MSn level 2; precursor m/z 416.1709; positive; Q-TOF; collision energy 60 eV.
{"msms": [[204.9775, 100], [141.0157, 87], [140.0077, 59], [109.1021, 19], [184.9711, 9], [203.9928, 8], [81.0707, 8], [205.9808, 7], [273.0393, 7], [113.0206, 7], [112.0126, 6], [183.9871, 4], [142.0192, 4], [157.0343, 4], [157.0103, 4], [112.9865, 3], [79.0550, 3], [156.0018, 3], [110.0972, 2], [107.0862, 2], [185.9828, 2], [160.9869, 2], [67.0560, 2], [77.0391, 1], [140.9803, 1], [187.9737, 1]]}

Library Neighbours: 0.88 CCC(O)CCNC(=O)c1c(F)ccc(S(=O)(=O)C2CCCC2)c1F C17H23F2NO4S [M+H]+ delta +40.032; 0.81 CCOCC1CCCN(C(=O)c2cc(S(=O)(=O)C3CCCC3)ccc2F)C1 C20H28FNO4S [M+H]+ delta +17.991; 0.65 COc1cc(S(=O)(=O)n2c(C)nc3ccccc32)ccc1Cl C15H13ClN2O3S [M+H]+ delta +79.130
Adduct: [M+H]+
Neutral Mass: 415.1629
Candidate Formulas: C13H27FN5O7P (+1.0 ppm), C12H27Cl2F4N7 (-1.2 ppm), C22H25NO7 (+1.3 ppm), C20H27F2NO4S (+1.8 ppm); 124 CHNOPSFCl formulas within 10 ppm
Formula: C20H27F2NO4S
Fragments: 204.9775 C7H3F2O3S+; 141.0157 C7H3F2O+; 140.0077 C7H2F2O+
Rdbe: 7
Groups: amide, sulfone, benzene ring, aryl fluoride
Smiles: CC1(C)CC(NC(=O)c2c(F)ccc(S(=O)(=O)C3CCCC3)c2F)C(C)(C)O1
